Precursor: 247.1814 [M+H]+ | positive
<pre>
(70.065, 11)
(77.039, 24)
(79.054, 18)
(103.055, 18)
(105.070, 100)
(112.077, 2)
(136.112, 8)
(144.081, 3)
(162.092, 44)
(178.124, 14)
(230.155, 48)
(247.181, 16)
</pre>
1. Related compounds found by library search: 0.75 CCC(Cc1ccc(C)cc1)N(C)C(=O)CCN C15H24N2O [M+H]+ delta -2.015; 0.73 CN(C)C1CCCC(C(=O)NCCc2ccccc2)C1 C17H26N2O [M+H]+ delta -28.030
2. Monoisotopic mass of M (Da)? 246.1732
3. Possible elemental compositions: C12H23FN2O2 (-0.9 ppm), C13H27O2P (-3.0 ppm), C15H22N2O (+3.7 ppm), C14H27ClO (-3.7 ppm); 6 CHNOPSFCl formulas within 10 ppm
4. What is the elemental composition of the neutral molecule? C15H22N2O
5. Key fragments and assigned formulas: 230.155 C15H20NO+; 162.092 C10H12NO+; 105.070 C8H9+
6. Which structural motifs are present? amide, primary amine, benzene ring
7. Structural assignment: CN(CCc1ccccc1)C(=O)CC1(N)CCC1
8. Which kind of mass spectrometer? Bruker timsTOF Pro 2
9. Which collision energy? 20/40/60 eV combined
10. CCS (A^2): 155.6
